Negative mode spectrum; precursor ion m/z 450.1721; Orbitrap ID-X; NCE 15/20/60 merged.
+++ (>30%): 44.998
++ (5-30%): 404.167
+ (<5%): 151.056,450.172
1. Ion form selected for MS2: [M+HCOO]-
2. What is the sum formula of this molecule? C22H25F2NO4
3. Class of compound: Organoheterocyclic compounds > Benzopyrans > 1-benzopyrans
4. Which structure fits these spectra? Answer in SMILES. OC(CNCC(O)C1CCc2cc(F)ccc2O1)C1CCc2cc(F)ccc2O1
5. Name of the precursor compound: Levonebivolol
